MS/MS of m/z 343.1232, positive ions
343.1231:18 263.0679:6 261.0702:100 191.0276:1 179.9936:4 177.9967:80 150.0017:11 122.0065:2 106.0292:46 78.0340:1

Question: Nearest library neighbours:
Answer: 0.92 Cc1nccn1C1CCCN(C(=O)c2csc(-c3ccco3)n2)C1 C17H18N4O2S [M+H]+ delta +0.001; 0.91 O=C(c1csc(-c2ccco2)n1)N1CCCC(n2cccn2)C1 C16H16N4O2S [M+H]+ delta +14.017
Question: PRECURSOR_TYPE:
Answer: [M+H]+
Question: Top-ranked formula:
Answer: C17H18N4O2S
Question: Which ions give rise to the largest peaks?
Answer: 261.0702 C13H13N2O2S+; 177.9967 C8H4NO2S+; 150.0017 C7H4NOS+
Question: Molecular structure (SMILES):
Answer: Cc1cnn(CC2CCCN2C(=O)c2csc(-c3ccco3)n2)c1
Question: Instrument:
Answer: Bruker timsTOF Pro 2
Question: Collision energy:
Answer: stepped 20/40/60 eV
Question: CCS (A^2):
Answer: 182.5
